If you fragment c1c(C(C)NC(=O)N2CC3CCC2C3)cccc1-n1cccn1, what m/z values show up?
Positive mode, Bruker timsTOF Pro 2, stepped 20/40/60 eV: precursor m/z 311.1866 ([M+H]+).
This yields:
ms2 = [
    (77.0387, 51, "C6H5+"),
    (79.0543, 78, "C6H7+"),
    (81.0700, 269, "C6H9+"),
    (98.0969, 1000, "C6H12N+"),
    (103.0547, 61, "C8H7+"),
    (115.0549, 30),
    (117.0676, 59),
    (124.0761, 31, "C7H10NO+"),
    (127.0549, 36),
    (129.0582, 32, "C9H7N+"),
    (130.0655, 58, "C9H8N+"),
    (141.1026, 86, "C7H13N2O+"),
    (143.0735, 42),
    (144.0810, 95),
    (154.0656, 23, "C11H8N+"),
    (155.0623, 22, "C10H7N2+"),
    (156.0686, 69, "C10H8N2+"),
    (171.0924, 357, "C11H11N2+"),
    (214.0981, 35, "C12H12N3O+"),
    (311.1874, 331, "C18H23N4O+")
]
CCS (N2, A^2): 175.3
